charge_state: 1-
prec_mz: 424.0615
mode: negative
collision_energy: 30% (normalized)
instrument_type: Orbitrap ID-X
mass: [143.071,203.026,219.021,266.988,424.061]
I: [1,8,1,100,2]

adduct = [M-H]-
candidate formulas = C19H13FN5O4P (-0.3 ppm), C13H20F4NO6PS (+0.6 ppm), C17H16FN3O7S (-1.2 ppm), C19H20ClNO6S (-2.8 ppm), C14H17F2N3O8S (-3.9 ppm); 126 CHNOPSFCl formulas within 5 ppm
formula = C19H20ClNO6S
fragments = 266.988 C12H8ClO3S-, 203.026 C12H8ClO-
smiles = c1(S(=O)(=O)CC2(C(=O)NO)CCOCC2)ccc(Oc2ccc(Cl)cc2)cc1
